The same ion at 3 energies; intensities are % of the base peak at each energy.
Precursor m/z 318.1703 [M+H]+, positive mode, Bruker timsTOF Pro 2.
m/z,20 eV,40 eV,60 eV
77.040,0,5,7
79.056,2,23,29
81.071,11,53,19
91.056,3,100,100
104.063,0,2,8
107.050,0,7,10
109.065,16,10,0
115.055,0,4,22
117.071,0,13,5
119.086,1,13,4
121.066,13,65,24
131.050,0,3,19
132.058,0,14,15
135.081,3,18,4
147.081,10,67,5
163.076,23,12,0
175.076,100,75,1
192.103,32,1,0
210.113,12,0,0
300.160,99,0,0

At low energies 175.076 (C11H11O2+) dominates the spectrum; 91.056 (C7H7+) does so at high energies.
FRAGMENTS: 300.160 C18H22NO3+, 210.113 C11H16NO3+, 192.103 C11H14NO2+, 175.076 C11H11O2+, 163.076 C10H11O2+, 147.081 C10H11O+, 135.081 C9H11O+, 132.058 C9H8O+
FORMULA: C18H23NO4
SMILES: COc1ccccc1CC(CNC(=O)C1CC1C1CC1)C(=O)O
